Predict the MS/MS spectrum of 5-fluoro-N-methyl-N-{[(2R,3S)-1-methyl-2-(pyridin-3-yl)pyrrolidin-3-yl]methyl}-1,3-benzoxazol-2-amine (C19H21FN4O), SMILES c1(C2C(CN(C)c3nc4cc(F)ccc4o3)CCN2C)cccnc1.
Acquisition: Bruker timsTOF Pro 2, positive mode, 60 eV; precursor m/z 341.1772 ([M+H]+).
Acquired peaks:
80.0496 163 C5H6N+
83.0289 224
84.0804 153 C5H10N+
95.0291 361
96.0815 510 C6H10N+
100.0757 484
111.0243 519
117.0574 444
130.0660 391
132.0813 151 C9H10N+
138.0354 796 C7H5FNO+
140.0038 373
151.0431 170
152.0525 145
169.0429 675
179.0617 999 C9H8FN2O+
Ion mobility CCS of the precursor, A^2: 179.3
